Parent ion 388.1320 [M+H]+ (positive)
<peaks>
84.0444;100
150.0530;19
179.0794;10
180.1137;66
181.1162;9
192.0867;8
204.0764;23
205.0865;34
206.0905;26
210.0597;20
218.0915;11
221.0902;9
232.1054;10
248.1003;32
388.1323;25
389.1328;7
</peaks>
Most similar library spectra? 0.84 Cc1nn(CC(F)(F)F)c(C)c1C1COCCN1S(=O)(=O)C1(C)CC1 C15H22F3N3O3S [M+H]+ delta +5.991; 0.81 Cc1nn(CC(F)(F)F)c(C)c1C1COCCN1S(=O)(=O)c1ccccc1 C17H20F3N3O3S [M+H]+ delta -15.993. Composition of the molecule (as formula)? C14H21F4N3O3S. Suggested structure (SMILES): Cc1nn(CC(F)(F)F)c(C)c1C1COCCN1S(=O)(=O)CCCF. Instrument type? Bruker timsTOF Pro 2. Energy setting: 40 eV. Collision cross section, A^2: 178.8.
